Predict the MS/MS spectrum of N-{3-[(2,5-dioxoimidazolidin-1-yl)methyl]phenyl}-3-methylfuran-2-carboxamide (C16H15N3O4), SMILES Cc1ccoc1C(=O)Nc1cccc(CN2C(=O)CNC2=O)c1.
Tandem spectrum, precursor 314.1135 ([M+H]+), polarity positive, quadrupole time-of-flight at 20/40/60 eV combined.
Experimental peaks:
strong (>30%): 132.045 186.092 214.087 314.114
medium (5-30%): 77.039 83.049 104.050 109.029 130.066 143.074 144.081 158.061 184.076 232.072
weak (<5%): 146.060 158.097
Collision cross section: 169.6
